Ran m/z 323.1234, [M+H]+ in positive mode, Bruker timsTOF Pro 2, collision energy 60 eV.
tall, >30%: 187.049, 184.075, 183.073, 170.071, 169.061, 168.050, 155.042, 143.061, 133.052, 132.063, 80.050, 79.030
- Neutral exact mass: 322.1154
- Write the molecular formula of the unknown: C14H13F3N6
- MS2 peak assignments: 170.071 C10H8N3+; 155.042 C7H5F2N2+; 133.052 C6H5N4+
- double_bond_equivalents: 10
- Substructure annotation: nitrile; piperidine; imidazole; trifluoromethyl
- What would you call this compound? 3-{4-[4-(trifluoromethyl)-1H-imidazol-2-yl]piperidin-1-yl}pyrazine-2-carbonitrile
- Compound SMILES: N#Cc1nccnc1N1CCC(c2nc(C(F)(F)F)c[nH]2)CC1
